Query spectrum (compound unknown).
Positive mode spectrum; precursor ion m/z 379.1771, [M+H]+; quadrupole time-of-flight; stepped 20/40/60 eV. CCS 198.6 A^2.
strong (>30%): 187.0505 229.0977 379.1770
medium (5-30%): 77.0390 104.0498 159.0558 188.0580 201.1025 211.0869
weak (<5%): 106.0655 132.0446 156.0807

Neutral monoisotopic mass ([M+H]+): 379.1771 - 1.0073 = 378.1698 Da
Neutral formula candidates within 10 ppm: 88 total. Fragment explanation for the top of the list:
C14H22N10OS -0.1 ppm, 100%
C18H23FN4O4 -1.3 ppm, 100%
C21H22N4O3 +1.7 ppm, 100%
Rather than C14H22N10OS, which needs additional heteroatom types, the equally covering C21H22N4O3 is selected (+1.7 ppm, RDBE 13).
Peak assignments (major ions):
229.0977 C13H13N2O2+, loss of C8H10N2O
201.1025 C12H13N2O+, loss of C9H10N2O2
187.0505 C10H7N2O2+, loss of C11H16N2O
104.0498 C7H6N+, loss of C14H17N3O3
77.0390 C6H5+, loss of C15H18N4O3; phenyl
Putative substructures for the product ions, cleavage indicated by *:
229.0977 *C(=O)c1nn(-c2ccccc2)cc1OCCC
201.1025 *c1nn(-c2ccccc2)cc1OCCC
187.0505 *Oc1cn(-c2ccccc2)nc1C(*)=O
77.0390 *c1ccccc1
Thus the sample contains 3-{3-methyl-1H,2H,3H-pyrido[2,3-b][1,4]oxazine-1-carbonyl}-1-phenyl-4-propoxy-1H-pyrazole (C21H22N4O3), drawn as CCCOc1cn(-c2ccccc2)nc1C(=O)N1CC(C)Oc2ncccc21.
